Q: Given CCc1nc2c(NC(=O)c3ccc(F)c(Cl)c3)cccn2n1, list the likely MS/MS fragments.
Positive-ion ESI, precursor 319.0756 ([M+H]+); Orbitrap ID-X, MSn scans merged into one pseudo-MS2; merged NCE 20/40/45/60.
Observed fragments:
64.018 3; 74.015 5; 82.029 4; 108.984 13; 118.040 9; 156.985 62; 156.996 16; 180.984 3; 238.065 8; 246.023 29; 247.031 5; 265.088 6; 273.034 8; 301.065 84; 319.076 100
